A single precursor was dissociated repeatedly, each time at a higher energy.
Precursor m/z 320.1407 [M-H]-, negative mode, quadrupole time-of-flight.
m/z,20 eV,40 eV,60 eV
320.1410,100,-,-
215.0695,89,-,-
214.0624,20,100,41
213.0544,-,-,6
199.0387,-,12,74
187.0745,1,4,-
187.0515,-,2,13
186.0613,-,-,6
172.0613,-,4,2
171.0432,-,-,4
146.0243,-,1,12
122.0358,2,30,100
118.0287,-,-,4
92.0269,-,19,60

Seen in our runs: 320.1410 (C19H18N3O2-) tops the low-energy scan, 122.0358 (C5H4N3O-) tops the high-energy scan.
FRAGMENTS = 215.0695 C11H9N3O2-; 214.0624 C11H8N3O2-; 199.0387 C10H5N3O2-; 187.0515 C10H7N2O2-; 146.0243 C8H4NO2-; 122.0358 C5H4N3O-; 92.0269 C4H2N3-
FORMULA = C19H19N3O2
SMILES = Cc1cccc(COc2cccc(C(=O)Nc3cc(C)n[nH]3)c2)c1
